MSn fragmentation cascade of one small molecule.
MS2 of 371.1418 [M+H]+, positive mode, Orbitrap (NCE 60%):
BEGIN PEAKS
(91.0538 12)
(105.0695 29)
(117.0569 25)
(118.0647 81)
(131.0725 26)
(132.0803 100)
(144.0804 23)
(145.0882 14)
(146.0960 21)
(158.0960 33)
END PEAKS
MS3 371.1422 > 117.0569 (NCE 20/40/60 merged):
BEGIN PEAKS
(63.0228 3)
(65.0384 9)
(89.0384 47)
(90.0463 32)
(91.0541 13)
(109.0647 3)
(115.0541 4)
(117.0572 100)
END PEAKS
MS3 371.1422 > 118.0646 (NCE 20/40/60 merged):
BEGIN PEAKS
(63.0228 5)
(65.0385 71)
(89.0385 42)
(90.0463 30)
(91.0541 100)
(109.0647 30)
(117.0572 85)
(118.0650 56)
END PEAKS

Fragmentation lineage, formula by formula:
C20H23N2O3S+ -(C12H16NO3S)-> C8H7N+
C20H23N2O3S+ -(C12H15NO3S)-> C8H8N+
Formula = C20H22N2O3S
Smiles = Cc1ccc(N2C(=O)N(c3cccc(C)c3C)C3CS(=O)(=O)CC32)cc1
